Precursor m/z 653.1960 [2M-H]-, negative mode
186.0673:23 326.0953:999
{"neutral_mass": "327.1019", "formula": "C17H14FN3O3", "smiles": "O=C(NCCc1coc(-c2ccc(F)cc2)n1)c1ccc(O)nc1", "name": "N-{2-[2-(4-fluorophenyl)-1,3-oxazol-4-yl]ethyl}-6-hydroxypyridine-3-carboxamide", "instrument": "Bruker timsTOF Pro 2", "collision_energy": "40 eV", "ccs": "248.6"}
